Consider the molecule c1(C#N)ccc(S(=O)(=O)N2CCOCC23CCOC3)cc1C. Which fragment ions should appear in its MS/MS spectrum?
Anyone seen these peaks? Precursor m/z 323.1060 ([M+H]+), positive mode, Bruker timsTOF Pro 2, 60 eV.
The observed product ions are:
mz: 89.039; 116.050; 83.050; 144.056
intensity: 100; 100; 16; 2
CCS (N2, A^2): 183.4
